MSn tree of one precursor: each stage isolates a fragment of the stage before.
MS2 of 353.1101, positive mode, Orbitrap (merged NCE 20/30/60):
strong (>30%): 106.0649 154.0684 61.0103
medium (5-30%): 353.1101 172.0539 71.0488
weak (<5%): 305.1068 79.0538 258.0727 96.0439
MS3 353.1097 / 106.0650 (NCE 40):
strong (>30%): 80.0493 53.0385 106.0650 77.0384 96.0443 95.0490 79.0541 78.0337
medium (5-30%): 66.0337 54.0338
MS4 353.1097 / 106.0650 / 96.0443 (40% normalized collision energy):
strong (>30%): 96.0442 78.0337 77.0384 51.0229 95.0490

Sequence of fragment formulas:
C15H21N4O2S2+, minus C8H13N3O2S2 gives C7H8N+
What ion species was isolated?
[M+H]+
Proposed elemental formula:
C15H20N4O2S2
Which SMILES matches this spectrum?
c1(C2CCCO2)nnc(NC(=O)C(CCSC)n2cccc2)s1
